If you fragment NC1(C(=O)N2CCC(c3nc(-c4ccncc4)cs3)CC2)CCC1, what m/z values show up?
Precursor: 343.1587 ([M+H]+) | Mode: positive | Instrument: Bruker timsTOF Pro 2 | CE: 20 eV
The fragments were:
163.124(0.02)  244.091(0.02)  246.106(1.00)  308.123(0.07)  315.128(0.05)  325.149(0.38)  343.159(0.33)
CCS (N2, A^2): 189.4
